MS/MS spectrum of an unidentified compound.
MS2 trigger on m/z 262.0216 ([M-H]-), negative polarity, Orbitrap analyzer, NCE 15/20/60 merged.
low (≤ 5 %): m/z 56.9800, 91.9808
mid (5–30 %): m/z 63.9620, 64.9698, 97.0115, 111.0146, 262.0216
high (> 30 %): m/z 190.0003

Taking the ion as [M-H]-, the neutral mass is 262.0216 + 1.0073 = 263.0289 Da.
Q: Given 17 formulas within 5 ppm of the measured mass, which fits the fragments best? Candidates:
C7H7F2N5O2S +0.1 ppm, 100%
C9H13NO4S2 +1.1 ppm, 100%
C8H11FN3O2PS -1.8 ppm, 100%
C8H9NO9 +4.4 ppm, 62%
C10H6FN5OS +4.4 ppm, 82%
Equal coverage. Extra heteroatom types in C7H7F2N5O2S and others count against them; C9H13NO4S2 stands (+1.1 ppm, RDBE 4).
Peak-by-peak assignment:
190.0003 C6H8NO2S2-, loss of C3H4O2
97.0115 C5H5S-, loss of C4H7NO4S
64.9698 HO2S-, loss of C9H11NO2S
63.9620 O2S-, loss of C9H12NO2S
Substructures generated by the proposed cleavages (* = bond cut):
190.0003 *N(C)S(=O)(=O)c1ccc(C)s1
97.0115 *c1ccc(C)s1
Conclusion: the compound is Cc1ccc(S(=O)(=O)N(C)CCC(=O)O)s1, formula C9H13NO4S2.
